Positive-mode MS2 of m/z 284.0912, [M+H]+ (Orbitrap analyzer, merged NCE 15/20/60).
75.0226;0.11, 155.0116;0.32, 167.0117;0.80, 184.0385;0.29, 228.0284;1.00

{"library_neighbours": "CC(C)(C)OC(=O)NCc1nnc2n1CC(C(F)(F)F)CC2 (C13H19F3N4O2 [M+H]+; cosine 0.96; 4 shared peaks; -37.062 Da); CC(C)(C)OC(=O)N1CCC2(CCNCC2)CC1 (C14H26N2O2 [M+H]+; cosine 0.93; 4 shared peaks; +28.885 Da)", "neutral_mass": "283.0836", "candidate_formulas": "C14H15F2NOS (-1.1 ppm), C11H14ClN5O2 (+1.1 ppm), C11H22ClNOS2 (+2.8 ppm); 18 CHNOPSFCl formulas within 5 ppm", "formula": "C11H14ClN5O2", "precursor_ion": "C11H15ClN5O2+", "smiles": "CC(C)(C)OC(=O)NCc1nnc2ccc(Cl)nn12"}
